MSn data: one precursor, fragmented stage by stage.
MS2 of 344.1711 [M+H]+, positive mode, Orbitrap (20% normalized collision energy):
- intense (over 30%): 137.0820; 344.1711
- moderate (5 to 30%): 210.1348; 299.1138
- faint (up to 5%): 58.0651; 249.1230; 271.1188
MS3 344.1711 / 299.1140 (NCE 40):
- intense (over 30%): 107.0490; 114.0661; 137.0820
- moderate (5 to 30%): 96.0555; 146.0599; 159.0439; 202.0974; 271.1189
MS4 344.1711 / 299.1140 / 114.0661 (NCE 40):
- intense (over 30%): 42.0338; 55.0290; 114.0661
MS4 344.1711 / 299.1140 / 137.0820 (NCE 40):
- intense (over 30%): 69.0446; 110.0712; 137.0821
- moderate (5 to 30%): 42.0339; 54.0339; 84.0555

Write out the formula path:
C17H22N5O3+, minus C2H7N gives C15H15N4O3+, minus C9H6O3 gives C6H9N4+
formula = C17H21N5O3
smiles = O=C(C1Cn2c(C)nnc2CN1C(=O)Cc1cccc(O)c1)N(C)C
